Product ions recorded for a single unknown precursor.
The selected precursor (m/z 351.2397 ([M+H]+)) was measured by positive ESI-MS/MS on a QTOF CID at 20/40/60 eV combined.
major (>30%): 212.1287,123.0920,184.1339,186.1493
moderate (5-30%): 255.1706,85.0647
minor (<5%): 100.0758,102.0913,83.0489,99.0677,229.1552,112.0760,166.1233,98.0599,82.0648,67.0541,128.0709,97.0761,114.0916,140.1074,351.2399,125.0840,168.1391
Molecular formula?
C18H30N4O3
Proposed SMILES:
Cc1c(C(C)NC(=O)N(CC2CCCO2)CC2CCCO2)cnn1C
